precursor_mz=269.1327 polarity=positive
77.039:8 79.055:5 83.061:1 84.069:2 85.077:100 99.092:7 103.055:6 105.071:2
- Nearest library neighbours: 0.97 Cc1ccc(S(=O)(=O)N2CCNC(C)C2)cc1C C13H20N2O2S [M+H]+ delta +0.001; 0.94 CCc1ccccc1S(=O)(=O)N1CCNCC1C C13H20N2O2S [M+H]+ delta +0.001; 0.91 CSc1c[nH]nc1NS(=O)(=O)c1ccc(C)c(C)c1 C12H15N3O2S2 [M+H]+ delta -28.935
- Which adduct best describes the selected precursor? [M+H]+
- Exact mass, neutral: 268.1245
- Proposed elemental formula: C13H20N2O2S
- Candidate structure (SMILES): CCc1ccc(S(=O)(=O)N2CCNC(C)C2)cc1
- Putative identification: 1-(4-ethylbenzenesulfonyl)-3-methylpiperazine
- Which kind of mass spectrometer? Bruker timsTOF Pro 2
- Energy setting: 60 eV
- Collision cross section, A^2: 163.0
